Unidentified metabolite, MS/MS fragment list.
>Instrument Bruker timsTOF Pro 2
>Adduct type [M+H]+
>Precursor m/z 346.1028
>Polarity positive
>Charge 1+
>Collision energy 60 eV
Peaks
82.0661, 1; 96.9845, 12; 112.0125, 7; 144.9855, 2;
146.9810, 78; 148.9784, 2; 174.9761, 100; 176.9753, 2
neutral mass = 345.0943
fragments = 174.9761 C7H2ClF2O+; 146.9810 C6H2ClF2+; 112.0125 C6H2F2+
formula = C16H18ClF2NO3
name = ethyl 2-[1-(4-chloro-2,5-difluorobenzoyl)piperidin-4-yl]acetate
smiles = CCOC(=O)CC1CCN(C(=O)c2cc(F)c(Cl)cc2F)CC1
